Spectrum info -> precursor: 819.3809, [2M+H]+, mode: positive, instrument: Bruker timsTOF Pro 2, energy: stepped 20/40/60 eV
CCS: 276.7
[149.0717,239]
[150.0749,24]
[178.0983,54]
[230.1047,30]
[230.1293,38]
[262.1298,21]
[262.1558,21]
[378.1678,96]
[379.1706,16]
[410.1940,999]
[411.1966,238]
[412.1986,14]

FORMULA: C20H23N7O3
PRECURSOR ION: C40H47N14O6+
FRAGMENTS: 410.1940 C20H24N7O3+, 378.1678 C19H20N7O2+, 230.1293 C13H16N3O+, 230.1047 C11H12N5O+, 178.0983 C9H12N3O+, 149.0717 C8H9N2O+
SMILES: c12c(n[nH]c1C(=O)N1CCC(OC)(c3nc(-c4cnccn4)no3)CC1)CCCC2
